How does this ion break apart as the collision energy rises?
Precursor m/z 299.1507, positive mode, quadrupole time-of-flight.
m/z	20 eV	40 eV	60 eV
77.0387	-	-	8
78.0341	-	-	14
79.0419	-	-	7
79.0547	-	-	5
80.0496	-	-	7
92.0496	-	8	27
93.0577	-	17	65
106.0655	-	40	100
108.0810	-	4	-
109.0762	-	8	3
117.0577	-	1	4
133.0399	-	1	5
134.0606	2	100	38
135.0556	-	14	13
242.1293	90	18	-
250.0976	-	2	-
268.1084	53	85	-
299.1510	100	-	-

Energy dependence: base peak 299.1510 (C16H19N4O2+) at low CE -> 106.0655 (C7H8N+) at high CE.
Name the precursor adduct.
[M+H]+
Fragmentation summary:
268.1084 C15H14N3O2+, 242.1293 C14H16N3O+, 135.0556 C7H7N2O+, 134.0606 C8H8NO+, 106.0655 C7H8N+, 93.0577 C6H7N+, 92.0496 C6H6N+, 78.0341 C5H4N+
Determine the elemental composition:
C16H18N4O2
Annotation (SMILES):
CNC(=O)Nc1ccc(NC(=O)CCc2cccnc2)cc1
What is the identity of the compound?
N-{4-[(methylcarbamoyl)amino]phenyl}-3-(pyridin-3-yl)propanamide
